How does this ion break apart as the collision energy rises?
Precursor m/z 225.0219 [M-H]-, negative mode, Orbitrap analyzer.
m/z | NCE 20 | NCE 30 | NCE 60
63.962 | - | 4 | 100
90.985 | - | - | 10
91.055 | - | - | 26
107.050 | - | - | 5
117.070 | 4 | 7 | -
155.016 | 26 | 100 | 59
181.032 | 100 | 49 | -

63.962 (O2S-) becomes the base peak at high energy, while 181.032 (C9H9O2S-) holds that role at low energy.
1. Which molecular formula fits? C10H10O4S
2. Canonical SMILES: Cc1ccc2c(c1)CC(C(=O)O)S2(=O)=O
